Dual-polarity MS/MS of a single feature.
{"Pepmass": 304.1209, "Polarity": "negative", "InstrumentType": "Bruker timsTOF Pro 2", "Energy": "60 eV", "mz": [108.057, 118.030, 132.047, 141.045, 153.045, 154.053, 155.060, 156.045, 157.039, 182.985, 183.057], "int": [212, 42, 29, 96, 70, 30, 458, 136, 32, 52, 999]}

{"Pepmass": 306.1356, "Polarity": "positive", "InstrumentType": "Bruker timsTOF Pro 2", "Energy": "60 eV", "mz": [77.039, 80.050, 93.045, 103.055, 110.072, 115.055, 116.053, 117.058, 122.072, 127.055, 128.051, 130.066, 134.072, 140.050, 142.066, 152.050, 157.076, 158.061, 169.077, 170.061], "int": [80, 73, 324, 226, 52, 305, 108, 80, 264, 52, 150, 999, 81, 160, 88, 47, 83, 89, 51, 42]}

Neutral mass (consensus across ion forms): 305.1282 from 304.1209 as [M-H]-; 305.1283 from 306.1356 as [M+H]+
formula: C17H15N5O
fragments: from the [M+H]+ precursor, 130.066 C9H8N+, 122.072 C6H8N3+, 115.055 C9H7+, 103.055 C8H7+, 93.045 C5H5N2+
smiles: c1cc(C)nc(N2CC(C#N)C3(C2)C(=O)Nc2ccccc23)n1
